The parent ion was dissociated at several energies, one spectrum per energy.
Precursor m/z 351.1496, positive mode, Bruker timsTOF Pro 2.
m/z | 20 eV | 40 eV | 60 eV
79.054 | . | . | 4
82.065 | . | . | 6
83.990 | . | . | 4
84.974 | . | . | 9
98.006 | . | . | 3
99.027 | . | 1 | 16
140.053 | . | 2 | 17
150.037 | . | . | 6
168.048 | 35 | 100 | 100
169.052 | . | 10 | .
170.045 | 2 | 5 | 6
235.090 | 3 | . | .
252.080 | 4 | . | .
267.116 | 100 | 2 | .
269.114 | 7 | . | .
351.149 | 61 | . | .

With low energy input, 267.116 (C13H19N2O2S+) is the prominent product ion; with high energy input, 168.048 (C8H10NOS+) is.
Ion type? [M+H]+. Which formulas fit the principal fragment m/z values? 267.116 C13H19N2O2S+, 168.048 C8H10NOS+, 140.053 C7H10NS+. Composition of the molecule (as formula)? C16H22N4O3S. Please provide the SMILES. COC1CC(c2nnc(C)o2)N(C(=O)c2csc(CC(C)C)n2)C1.
